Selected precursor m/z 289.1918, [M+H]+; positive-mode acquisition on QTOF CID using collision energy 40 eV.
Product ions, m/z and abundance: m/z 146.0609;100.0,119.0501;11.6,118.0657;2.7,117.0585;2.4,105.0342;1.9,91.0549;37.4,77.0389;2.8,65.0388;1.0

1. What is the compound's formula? C17H24N2O2
2. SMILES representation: COc1ccc(CNCC2CCOC2C(C)C)cc1C#N
